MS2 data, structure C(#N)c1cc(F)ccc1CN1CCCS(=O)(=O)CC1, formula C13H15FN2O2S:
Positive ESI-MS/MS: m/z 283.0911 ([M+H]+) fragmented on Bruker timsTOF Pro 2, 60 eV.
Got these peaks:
107.030	100
134.041	99
108.025	12
83.030	7
81.015	3
114.035	3
88.019	3
